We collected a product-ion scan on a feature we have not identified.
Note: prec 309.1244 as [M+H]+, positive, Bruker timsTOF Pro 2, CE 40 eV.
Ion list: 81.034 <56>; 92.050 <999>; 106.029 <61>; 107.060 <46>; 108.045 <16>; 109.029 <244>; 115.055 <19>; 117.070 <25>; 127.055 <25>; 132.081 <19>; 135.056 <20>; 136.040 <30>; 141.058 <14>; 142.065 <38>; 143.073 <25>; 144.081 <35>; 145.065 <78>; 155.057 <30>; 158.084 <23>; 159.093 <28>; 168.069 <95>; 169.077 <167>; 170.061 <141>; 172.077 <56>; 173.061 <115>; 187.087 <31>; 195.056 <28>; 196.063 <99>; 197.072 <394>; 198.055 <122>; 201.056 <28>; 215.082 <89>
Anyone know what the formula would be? C18H16N2O3
Groups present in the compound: amide, benzene ring, pyridine, furan
Structure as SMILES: O=C(NCc1ccccn1)c1occc1COc1ccccc1
